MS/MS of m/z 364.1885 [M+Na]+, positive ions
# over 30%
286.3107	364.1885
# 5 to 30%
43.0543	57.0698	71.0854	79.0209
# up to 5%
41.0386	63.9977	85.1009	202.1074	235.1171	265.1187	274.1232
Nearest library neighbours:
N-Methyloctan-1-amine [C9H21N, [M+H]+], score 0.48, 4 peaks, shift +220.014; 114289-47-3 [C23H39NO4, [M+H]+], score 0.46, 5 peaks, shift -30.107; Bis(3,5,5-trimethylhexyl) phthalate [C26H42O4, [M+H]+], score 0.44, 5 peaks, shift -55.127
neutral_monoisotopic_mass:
341.1991
Best-fit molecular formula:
C21H27NO3
NP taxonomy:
Alkaloids / Lysine alkaloids
Compound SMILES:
O=C(C=CCCCCC=Cc1ccc2c(c1)OCO2)N1CCCCC1
Proposed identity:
Pipernonaline
Q: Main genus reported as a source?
Piper
Which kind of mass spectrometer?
Orbitrap ID-X, MSn scans merged into one pseudo-MS2
Collision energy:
merged NCE 20/30/40/60
